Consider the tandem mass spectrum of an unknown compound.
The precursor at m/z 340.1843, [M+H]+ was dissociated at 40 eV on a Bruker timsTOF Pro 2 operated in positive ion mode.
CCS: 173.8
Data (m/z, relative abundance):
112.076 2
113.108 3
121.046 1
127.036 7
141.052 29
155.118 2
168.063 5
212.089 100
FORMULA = C17H23F2N3O2
SMILES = CC(=O)N1CCN(CCNC(=O)CCc2cccc(F)c2F)CC1
